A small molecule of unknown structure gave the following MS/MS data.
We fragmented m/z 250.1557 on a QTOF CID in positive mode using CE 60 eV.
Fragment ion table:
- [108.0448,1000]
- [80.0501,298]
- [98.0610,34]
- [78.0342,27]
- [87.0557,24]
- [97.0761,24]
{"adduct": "[M+H]+", "precursor_ion": "C13H20N3O2+", "fragments": "108.0448 C6H6NO+; 98.0610 C5H8NO+; 80.0501 C5H6N+", "formula": "C13H19N3O2", "smiles": "C(=O)(NCCNC(=O)C1CCC1)c1cccn1C"}
